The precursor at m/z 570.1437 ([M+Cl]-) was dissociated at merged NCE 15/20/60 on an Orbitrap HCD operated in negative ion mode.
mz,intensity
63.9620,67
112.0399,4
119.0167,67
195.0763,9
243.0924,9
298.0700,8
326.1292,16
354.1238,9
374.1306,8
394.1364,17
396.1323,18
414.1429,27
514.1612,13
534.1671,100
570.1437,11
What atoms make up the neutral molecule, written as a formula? C23H29F4N3O5S. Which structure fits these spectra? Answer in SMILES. CCC(NC(=O)C(CS(=O)(=O)CC1CC1)NC(c1ccc(F)cc1)C(F)(F)F)C(=O)C(=O)NC1CC1.
